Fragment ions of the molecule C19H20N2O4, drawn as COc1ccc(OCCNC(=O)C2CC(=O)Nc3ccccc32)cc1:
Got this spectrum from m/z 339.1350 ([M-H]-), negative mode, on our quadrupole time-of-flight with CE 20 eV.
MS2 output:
108.022/0.42 C6H4O2-, 123.045/0.54 C7H7O2-, 144.048/0.02 C9H6NO-, 146.062/0.41 C9H8NO-, 172.039/0.04, 215.083/1.00 C12H11N2O2-, 339.136/0.85 C19H19N2O4-
Ion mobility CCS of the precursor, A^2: 180.5
